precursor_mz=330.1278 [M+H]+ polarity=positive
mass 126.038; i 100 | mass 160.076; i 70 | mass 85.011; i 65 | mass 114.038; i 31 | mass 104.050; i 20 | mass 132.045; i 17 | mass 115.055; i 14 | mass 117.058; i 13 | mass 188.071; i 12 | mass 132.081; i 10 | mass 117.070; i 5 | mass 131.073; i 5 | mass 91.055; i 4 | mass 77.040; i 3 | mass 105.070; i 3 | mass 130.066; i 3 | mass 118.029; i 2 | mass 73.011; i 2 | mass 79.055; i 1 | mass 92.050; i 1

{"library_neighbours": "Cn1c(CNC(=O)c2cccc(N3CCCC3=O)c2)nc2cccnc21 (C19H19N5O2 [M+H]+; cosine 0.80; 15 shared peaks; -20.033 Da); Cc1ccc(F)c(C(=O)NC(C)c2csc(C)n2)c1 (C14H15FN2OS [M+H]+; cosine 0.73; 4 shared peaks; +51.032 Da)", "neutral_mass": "329.1198", "formula": "C17H19N3O2S", "smiles": "n1c(C)sc(CNC(=O)c2cccc(N3CCCC3=O)c2)c1C", "instrument": "Bruker timsTOF Pro 2", "collision_energy": "60 eV", "ccs": "182.5"}
